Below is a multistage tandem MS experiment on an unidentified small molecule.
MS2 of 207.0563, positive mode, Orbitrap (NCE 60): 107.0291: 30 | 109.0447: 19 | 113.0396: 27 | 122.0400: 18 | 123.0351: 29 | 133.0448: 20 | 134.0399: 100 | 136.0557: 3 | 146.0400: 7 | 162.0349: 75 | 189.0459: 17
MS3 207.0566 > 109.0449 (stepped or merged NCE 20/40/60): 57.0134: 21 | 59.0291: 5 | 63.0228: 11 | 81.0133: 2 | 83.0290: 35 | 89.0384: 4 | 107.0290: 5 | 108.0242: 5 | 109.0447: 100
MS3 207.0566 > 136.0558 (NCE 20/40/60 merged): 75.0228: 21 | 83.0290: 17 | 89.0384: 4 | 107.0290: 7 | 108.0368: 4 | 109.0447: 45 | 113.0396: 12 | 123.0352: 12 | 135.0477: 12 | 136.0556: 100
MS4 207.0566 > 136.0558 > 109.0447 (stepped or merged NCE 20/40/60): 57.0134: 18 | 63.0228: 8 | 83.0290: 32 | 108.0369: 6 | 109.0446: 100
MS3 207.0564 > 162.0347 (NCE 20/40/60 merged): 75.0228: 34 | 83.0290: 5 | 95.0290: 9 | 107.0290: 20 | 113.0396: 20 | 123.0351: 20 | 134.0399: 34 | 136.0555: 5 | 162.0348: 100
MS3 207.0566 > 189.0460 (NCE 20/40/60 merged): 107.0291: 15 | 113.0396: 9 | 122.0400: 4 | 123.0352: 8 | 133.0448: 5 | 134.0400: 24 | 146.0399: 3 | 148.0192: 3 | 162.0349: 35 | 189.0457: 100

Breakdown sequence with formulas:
C10H8FN2O2+ -(CH3NO)-> C9H5FNO+
C10H8FN2O2+ -(H2O)-> C10H6FN2O+
ADDUCT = [M+H]+
FORMULA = C10H7FN2O2
SMILES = O=C(O)c1cn[nH]c1-c1ccc(F)cc1
NAME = 3-(4-fluorophenyl)-1H-pyrazole-4-carboxylic acid
